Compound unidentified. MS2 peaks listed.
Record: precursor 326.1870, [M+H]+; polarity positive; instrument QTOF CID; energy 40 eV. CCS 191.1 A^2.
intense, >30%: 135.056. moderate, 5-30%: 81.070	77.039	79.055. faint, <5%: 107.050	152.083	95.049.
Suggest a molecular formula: C19H23N3O2. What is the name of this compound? 5-cyclopropyl-N-[(1r,4r)-4-phenoxycyclohexyl]-1H-pyrazole-3-carboxamide. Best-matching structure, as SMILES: C1CC(NC(=O)c2cc(C3CC3)[nH]n2)CCC1Oc1ccccc1.
